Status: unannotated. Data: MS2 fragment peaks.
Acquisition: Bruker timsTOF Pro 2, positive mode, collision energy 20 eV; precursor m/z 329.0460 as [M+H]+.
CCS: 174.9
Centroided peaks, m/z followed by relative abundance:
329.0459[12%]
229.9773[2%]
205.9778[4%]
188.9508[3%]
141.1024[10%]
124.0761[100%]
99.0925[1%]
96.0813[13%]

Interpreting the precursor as [M+H]+ gives M = 329.0460 - 1.0073, i.e. 328.0387 Da.
10 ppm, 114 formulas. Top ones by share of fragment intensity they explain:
C7H14Cl2N8OS -0.3 ppm, 97%
C10H15ClFN2O5P -1.2 ppm, 97%
C11H15Cl2FN2O4 -1.7 ppm, 95%
C14H14Cl2N2O3 +1.8 ppm, 99%
C13H14ClN2O4P +2.3 ppm, 97%
Equal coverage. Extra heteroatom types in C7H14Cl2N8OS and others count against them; C14H14Cl2N2O3 stands (+1.8 ppm, RDBE 8).
Taking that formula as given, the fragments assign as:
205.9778 C7H6Cl2NO2+, loss of C7H9NO
188.9508 C7H3Cl2O2+, loss of C7H12N2O
141.1024 C7H13N2O+, loss of C7H2Cl2O2
124.0761 C7H10NO+, loss of C7H5Cl2NO2
96.0813 C6H10N+, loss of C8H5Cl2NO3
Answer: C14H14Cl2N2O3, O=C(NC1CC(=O)N(C2CC2)C1)c1c(O)cc(Cl)cc1Cl
